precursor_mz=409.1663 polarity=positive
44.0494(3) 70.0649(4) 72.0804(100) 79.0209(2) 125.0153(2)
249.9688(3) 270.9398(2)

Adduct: [M+Na]+
Formula: C20H26N4O2S
Precursor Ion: C20H26N4NaO2S+
Smiles: CN(C)CCn1c2c(c(SCC(=O)NCc3ccccc3)nc1=O)CCC2
Instrument: Orbitrap ID-X
Collision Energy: NCE 60%
